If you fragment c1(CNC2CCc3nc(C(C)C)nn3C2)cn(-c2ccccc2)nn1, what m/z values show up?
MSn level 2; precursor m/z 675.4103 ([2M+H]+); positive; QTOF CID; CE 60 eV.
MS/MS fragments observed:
mz 164.1193 intensity 100, mz 191.1277 intensity 30, mz 338.2107 intensity 30, mz 217.1460 intensity 24, mz 185.1073 intensity 13, mz 310.2040 intensity 12, mz 160.1110 intensity 11, mz 150.1049 intensity 10, mz 68.0489 intensity 9
